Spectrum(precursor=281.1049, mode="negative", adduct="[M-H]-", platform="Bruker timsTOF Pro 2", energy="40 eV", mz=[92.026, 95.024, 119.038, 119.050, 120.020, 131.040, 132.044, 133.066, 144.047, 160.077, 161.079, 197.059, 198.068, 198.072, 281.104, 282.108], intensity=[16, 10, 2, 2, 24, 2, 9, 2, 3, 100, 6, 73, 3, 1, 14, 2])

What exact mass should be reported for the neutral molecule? 282.1117
Formulas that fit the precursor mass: C8H14N10S (-0.7 ppm), C15H14N4O2 (+1.8 ppm), C10H20FN2O4P (-8.1 ppm); 25 CHNOPSFCl formulas within 10 ppm
Formula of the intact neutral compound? C15H14N4O2
Which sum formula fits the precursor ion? C15H13N4O2-
Assigned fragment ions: 160.077 C10H10NO-; 120.020 C5H2N3O-; 92.026 C4H2N3-
rdbe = 11
Canonical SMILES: O=C(Nc1cnccn1)c1ccc(C(=O)NC2CC2)cc1
Chemical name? N1-cyclopropyl-N4-(pyrazin-2-yl)benzene-1,4-dicarboxamide
